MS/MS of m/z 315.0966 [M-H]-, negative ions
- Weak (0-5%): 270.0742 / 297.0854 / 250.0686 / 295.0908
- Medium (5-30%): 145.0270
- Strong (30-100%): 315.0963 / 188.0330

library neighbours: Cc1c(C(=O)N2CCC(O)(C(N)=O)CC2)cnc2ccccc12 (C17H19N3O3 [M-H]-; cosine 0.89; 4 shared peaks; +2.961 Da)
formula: C14H15F3N2O3
fragments: 270.0742 C13H11F3NO2-; 188.0330 C8H5F3NO-; 145.0270 C7H4F3-
neutral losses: CH3NO (formamide (or NH3 + CO)) to 270.0742
rdbe: 7
groups: amide, alcohol, benzene ring, piperidine, aryl fluoride
smiles: NC(=O)C1(O)CCN(C(=O)c2ccc(F)c(C(F)F)c2)CC1
name: 1-[3-(difluoromethyl)-4-fluorobenzoyl]-4-hydroxypiperidine-4-carboxamide
instrument: Bruker timsTOF Pro 2
collision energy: 20/40/60 eV combined
ccs: 175.5
